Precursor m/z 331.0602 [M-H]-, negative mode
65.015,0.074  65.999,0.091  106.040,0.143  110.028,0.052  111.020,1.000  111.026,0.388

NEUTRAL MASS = 332.0676
CANDIDATE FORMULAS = C15H13ClN4O3 (-0.4 ppm), C24H12S (+4.5 ppm), C15H16Cl2F2N2 (+4.9 ppm), C13H18ClN2O4P (-5.4 ppm); 98 CHNOPSFCl formulas within 10 ppm
FORMULA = C15H13ClN4O3
FRAGMENTS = 111.020 C4H3N2O2-, 65.999 C3NO-, 65.015 C3HN2-
GROUPS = amide; benzene ring; aryl chloride
SMILES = Cc1cc(C(=O)NC(C)c2nc(-c3ccc(Cl)cc3)no2)on1
INSTRUMENT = Bruker timsTOF Pro 2
COLLISION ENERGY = 60 eV
CCS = 185.9
